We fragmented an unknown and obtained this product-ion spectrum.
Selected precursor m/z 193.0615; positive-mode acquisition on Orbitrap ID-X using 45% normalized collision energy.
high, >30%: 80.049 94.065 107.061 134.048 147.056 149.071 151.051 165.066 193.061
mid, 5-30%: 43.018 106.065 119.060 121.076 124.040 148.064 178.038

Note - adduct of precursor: [M+H]+. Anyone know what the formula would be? C9H8N2O3. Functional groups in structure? carboxylic acid, benzene ring, imidazole. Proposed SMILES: Cn1c(=O)[nH]c2ccc(C(=O)O)cc21.
